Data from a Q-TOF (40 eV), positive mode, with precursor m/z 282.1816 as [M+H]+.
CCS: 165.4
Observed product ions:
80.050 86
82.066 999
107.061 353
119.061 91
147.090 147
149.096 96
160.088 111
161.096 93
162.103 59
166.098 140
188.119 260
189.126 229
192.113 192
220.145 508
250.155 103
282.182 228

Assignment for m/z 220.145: C12H18N3O+. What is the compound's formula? C14H23N3O3. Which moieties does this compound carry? alcohol, methoxy, aniline nitrogen, piperidine, pyrimidine. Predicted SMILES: COCc1nc(C)cc(N2CCCC(OCCO)C2)n1.
